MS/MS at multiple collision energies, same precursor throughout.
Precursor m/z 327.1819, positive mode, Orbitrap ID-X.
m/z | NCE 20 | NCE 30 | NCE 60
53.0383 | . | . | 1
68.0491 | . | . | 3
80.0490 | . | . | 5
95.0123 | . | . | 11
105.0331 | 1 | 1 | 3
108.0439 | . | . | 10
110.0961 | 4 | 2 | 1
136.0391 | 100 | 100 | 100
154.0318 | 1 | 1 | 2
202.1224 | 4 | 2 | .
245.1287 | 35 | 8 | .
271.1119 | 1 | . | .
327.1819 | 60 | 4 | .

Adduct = [M+H]+
Formula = C18H22N4O2
Smiles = COc1ncccc1C(=O)N1C2CCC1CC(n1cc(C)cn1)C2
